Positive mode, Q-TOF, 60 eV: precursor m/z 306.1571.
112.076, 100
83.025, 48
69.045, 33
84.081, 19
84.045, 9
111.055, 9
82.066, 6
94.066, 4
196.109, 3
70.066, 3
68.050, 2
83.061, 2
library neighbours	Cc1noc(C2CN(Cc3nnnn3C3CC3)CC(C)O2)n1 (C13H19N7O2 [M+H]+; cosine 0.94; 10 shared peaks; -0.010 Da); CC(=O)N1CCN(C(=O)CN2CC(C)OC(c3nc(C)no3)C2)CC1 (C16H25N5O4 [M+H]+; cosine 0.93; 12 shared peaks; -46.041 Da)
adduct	[M+H]+
formula	C14H19N5O3
precursor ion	C14H20N5O3+
name	(2R,6R)-4-[(3-cyclopropyl-1,2,4-oxadiazol-5-yl)methyl]-2-methyl-6-(3-methyl-1,2,4-oxadiazol-5-yl)morpholine
smiles	Cc1noc(C2CN(Cc3nc(C4CC4)no3)CC(C)O2)n1
